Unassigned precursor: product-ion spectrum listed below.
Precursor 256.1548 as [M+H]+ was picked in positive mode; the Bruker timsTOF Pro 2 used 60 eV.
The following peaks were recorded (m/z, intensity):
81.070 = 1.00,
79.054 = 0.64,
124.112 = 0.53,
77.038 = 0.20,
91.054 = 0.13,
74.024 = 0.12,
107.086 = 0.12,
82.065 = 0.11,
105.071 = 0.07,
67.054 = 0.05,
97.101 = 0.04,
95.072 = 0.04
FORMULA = C13H21NO4
SMILES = COC(C)C(=O)N1C(C(=O)O)CC2CCCCC21
NAME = 1-(2-methoxypropanoyl)-octahydro-1H-indole-2-carboxylic acid
